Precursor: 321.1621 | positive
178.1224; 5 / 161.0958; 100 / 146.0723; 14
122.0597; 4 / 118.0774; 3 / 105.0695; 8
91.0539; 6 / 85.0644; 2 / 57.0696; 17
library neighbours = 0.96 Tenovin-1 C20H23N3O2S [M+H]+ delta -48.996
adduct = [M+H]+
candidate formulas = C9H23ClF2N6O2 (+2.9 ppm), C17H24N2O2S (-3.2 ppm), C15H18F2N6 (-4.0 ppm); 17 CHNOPSFCl formulas within 5 ppm
formula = C17H24N2O2S
groups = amide, benzene ring
smiles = CC(C)(C)c1ccc(C(=O)NC(=S)NCC2CCCO2)cc1
name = 4-tert-butyl-N-{[(tetrahydro-2-furanylmethyl)amino]carbonothioyl}benzamide
instrument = Orbitrap ID-X
collision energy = NCE 60%
